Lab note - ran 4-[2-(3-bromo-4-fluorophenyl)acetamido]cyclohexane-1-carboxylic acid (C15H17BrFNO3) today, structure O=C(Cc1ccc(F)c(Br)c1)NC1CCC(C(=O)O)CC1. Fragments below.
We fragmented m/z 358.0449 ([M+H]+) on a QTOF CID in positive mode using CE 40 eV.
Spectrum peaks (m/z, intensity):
HIGH [30-100%]: 186.955 [C7H5BrF+]	81.069 [C6H9+]	233.974
MID [5-30%]: 79.054 [C6H7+]	133.066	231.977 [C8H8BrFNO+]	119.049 [C8H7O+]	119.051	109.065 [C7H9O+]	162.092	98.098 [C6H12N+]
LOW [0-5%]: 162.094	163.099	231.984	79.056	105.070	195.083
CCS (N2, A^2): 181.6
